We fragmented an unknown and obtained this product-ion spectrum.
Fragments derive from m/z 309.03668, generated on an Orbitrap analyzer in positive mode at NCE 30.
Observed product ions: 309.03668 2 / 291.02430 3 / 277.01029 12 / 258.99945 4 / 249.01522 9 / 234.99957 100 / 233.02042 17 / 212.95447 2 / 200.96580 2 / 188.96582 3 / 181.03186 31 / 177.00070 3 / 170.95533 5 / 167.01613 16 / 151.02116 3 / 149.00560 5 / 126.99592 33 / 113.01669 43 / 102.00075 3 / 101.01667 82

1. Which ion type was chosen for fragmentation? [M+H]+
2. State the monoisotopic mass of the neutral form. 308.0289
3. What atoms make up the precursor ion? C13H13N2O3S2+
4. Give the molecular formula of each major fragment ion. 126.99592 C4H3N2OS+, 113.01669 C4H5N2S+, 101.01667 C3H5N2S+
5. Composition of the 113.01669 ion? C4H5N2S+
6. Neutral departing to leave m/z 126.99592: C9H10O2S
7. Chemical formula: C13H12N2O3S2
8. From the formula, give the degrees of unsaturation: 9
9. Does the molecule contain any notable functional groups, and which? ester, amide, methoxy, thioether, benzene ring, thiazole
10. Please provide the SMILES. c1csc(NC(=O)CSc2ccccc2C(=O)OC)n1
